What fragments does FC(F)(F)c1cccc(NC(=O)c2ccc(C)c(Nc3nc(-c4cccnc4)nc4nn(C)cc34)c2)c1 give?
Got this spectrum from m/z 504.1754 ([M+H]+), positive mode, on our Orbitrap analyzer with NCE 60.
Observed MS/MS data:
183.079 / 0.439
184.087 / 0.154
185.082 / 0.040
194.071 / 0.037
210.077 / 0.273
211.098 / 0.150
212.093 / 0.043
225.101 / 0.175
237.101 / 0.038
288.125 / 0.069
298.109 / 0.039
299.107 / 0.042
300.112 / 0.098
315.136 / 1.000
317.151 / 0.079
343.131 / 0.073
